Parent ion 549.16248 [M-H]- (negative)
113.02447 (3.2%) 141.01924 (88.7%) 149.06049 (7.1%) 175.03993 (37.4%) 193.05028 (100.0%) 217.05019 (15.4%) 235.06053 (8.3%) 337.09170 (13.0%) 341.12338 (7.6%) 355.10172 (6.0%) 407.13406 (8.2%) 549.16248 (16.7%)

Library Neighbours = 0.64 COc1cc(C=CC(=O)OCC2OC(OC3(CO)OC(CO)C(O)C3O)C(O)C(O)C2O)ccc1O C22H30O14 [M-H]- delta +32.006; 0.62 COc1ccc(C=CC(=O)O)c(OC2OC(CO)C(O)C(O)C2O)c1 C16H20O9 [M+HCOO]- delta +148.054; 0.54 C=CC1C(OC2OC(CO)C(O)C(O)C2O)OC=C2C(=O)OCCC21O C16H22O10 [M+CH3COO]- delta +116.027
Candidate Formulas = C26H30O13 (+2.0 ppm), C32H27F4O2P (+2.3 ppm), C16H28F2N6O13 (+2.8 ppm), C19H27FN6O12 (+4.8 ppm), C25H28F6N2O3S (-5.0 ppm); 317 CHNOPSFCl formulas within 5 ppm
Formula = C26H30O13
Precursor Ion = C26H29O13-
Fragments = 407.13406 C20H23O9-, 341.12338 C16H21O8-, 337.09170 C16H17O8-, 235.06053 C12H11O5-, 217.05019 C12H9O4-, 193.05028 C10H9O4-, 175.03993 C10H7O3-, 141.01924 C6H5O4-
Diagnostic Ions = 113.02447 = hexuronic-acid or hexose ring fragment
Rdbe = 12
Smiles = C=CC1C(OC2OC(CO)C(O)C(OC(=O)C=Cc3ccc(O)c(OC)c3)C2O)OC=C2C(=O)OCCC21O
Instrument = Orbitrap ID-X
Collision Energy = 20% (normalized)
